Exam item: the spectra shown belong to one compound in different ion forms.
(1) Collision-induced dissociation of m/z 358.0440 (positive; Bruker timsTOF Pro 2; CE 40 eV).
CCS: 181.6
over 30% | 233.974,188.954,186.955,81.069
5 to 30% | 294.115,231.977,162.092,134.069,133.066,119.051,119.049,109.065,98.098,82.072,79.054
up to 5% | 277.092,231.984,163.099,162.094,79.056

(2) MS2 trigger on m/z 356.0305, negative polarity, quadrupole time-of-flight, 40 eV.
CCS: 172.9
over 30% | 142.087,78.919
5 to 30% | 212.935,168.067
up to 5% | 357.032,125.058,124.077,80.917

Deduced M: 357.0367 from 358.0440 as [M+H]+; 357.0378 from 356.0305 as [M-H]-.
{"formula": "C15H17BrFNO3", "fragments": "from the [M+H]+ precursor, 231.977 C8H8BrFNO+; 186.955 C7H5BrF+; 119.049 C8H7O+; 81.069 C6H9+; 79.054 C6H7+", "smiles": "O=C(Cc1ccc(F)c(Br)c1)NC1CCC(C(=O)O)CC1"}
